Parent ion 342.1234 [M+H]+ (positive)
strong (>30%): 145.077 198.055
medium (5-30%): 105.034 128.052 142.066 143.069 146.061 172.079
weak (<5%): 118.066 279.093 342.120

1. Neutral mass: 341.1164
2. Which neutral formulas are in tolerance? C11H13F2N9O2 (+0.3 ppm), C21H15N3O2 (-0.9 ppm), C11H24N3O5PS (-3.8 ppm); 63 CHNOPSFCl formulas within 10 ppm
3. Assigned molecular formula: C21H15N3O2
4. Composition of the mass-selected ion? C21H16N3O2+
5. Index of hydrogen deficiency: 16
6. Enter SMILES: C(=O)(Nc1cnc2ccccc2c1)c1ccc(-c2ccccc2)[nH]c1=O
7. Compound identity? 2-oxo-6-phenyl-N-(quinolin-3-yl)-1,2-dihydropyridine-3-carboxamide
8. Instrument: Bruker timsTOF Pro 2
9. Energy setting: 40 eV
10. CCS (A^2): 185.9
